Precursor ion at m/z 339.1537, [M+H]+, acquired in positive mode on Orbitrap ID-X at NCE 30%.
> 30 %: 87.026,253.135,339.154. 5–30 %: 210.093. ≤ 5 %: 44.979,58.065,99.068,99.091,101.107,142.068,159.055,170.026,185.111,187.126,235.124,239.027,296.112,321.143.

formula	C17H23FN2O2S
groups	amide; tertiary amine; thioether; benzene ring; aryl fluoride
smiles	O=C(COc1ccccc1F)N1CCCN(C2CCSC2)CC1
